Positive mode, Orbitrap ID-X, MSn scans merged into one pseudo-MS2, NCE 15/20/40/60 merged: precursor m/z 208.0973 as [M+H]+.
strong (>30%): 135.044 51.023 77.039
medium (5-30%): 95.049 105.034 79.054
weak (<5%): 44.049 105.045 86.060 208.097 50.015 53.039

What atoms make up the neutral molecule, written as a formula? C11H13NO3
Q: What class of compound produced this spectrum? Organoheterocyclic compounds > Benzodioxoles
Proposed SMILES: c12ccc(CN(C)C(C)=O)cc1OCO2
